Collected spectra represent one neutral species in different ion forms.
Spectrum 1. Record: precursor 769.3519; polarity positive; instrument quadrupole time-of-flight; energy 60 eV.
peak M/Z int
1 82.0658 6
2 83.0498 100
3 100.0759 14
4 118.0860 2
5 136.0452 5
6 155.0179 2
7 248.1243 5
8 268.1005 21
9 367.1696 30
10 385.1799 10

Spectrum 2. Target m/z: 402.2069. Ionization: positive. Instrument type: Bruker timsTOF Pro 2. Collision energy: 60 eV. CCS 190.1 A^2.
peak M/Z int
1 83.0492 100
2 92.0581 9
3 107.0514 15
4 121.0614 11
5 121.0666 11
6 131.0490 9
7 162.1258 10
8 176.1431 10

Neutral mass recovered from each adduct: 384.1723 from 769.3519 as [2M+H]+, 384.1731 from 402.2069 as [M+NH4]+.
1. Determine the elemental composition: C18H28N2O5S
2. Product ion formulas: from the [M+NH4]+ precursor, 176.1431 C12H18N+; 162.1258 C11H16N+; 131.0490 C9H7O+; 83.0492 C5H7O+
3. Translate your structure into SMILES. CCN(CC)S(=O)(=O)c1ccc(CCC(=O)NCC2(O)CCOC2)cc1
